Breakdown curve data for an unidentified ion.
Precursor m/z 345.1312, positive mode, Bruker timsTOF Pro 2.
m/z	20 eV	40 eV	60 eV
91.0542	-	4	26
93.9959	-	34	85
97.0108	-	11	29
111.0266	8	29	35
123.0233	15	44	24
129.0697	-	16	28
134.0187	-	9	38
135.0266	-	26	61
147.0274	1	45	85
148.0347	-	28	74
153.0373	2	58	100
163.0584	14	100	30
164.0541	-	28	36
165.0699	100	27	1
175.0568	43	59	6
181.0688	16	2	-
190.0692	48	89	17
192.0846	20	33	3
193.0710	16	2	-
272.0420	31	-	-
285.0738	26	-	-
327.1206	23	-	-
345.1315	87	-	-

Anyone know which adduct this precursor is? [M+H]+. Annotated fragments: 327.1206 C15H23N2O2S2+; 285.0738 C12H17N2O2S2+; 272.0420 C11H14NO3S2+; 192.0846 C11H14NS+; 190.0692 C11H12NS+; 181.0688 C10H13OS+; 175.0568 C11H11S+; 164.0541 C9H10NS+. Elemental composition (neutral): C15H24N2O3S2. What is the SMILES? CC(C)N(C)S(=O)(=O)N1CCC2(CC1)OCCc1ccsc12.
